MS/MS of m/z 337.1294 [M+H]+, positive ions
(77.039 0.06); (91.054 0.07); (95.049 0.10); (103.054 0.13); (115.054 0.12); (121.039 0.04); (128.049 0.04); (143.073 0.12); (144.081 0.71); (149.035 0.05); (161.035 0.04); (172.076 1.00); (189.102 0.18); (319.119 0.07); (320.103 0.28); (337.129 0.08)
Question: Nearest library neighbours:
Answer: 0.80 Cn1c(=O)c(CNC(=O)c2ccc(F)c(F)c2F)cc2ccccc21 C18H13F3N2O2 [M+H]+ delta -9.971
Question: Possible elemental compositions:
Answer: C10H17F5N4O3 (+0.1 ppm), C18H16N4O3 (-0.3 ppm), C11H16N10OS (-2.4 ppm), C14H25Cl2F3O (-4.0 ppm); 34 CHNOPSFCl formulas within 5 ppm
Question: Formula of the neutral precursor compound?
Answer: C18H16N4O3
Question: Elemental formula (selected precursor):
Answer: C18H17N4O3+
Question: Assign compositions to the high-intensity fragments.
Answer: 320.103 C18H14N3O3+; 172.076 C11H10NO+; 144.081 C10H10N+
Question: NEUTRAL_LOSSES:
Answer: H3N (ammonia) to 320.103
Question: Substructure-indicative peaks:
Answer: 77.039 = phenyl
Question: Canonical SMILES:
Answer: Cn1c(=O)c(CNC(=O)c2cccnc2C(N)=O)cc2ccccc21
Question: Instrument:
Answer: Orbitrap ID-X, MSn scans merged into one pseudo-MS2
Question: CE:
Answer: merged NCE 15/20/40/60
